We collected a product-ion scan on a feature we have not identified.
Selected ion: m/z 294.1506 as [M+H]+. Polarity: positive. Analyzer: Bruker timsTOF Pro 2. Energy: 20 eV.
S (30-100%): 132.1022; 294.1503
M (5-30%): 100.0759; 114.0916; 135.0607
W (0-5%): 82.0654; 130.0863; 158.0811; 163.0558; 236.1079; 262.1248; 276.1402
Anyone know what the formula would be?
C16H20FNO3
Structure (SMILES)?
COC1CC(CO)N(C(=O)CC=Cc2ccccc2F)C1
